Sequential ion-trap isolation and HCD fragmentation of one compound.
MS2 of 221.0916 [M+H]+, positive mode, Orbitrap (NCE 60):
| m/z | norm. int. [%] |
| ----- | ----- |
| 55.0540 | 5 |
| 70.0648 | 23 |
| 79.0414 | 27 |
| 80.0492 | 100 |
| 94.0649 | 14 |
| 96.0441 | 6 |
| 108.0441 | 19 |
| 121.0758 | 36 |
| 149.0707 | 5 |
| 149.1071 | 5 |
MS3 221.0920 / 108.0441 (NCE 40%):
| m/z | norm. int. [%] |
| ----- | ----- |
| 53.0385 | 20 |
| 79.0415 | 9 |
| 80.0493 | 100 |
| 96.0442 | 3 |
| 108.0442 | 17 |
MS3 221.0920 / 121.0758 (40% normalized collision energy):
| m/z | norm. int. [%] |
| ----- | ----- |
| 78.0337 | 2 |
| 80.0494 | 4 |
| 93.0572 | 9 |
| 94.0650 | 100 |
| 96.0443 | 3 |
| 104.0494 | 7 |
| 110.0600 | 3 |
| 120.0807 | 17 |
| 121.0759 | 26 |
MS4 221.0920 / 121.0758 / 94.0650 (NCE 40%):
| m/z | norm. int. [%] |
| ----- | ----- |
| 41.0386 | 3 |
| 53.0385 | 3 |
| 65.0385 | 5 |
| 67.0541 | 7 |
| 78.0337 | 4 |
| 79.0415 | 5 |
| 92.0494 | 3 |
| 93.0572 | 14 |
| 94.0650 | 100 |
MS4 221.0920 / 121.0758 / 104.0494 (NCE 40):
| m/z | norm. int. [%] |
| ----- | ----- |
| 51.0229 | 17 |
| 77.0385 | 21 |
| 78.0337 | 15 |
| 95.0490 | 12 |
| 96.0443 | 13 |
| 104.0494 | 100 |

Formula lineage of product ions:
C11H13N2O3+, minus C5H7NO2 gives C6H6NO+
C11H13N2O3+, minus C4H4O3 gives C7H9N2+, minus CHN gives C6H8N+
C11H13N2O3+, minus C4H4O3 gives C7H9N2+, minus H3N gives C7H6N+
{"formula": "C11H12N2O3", "smiles": "O=C(O)C1CCCN1C(=O)c1ccncc1"}
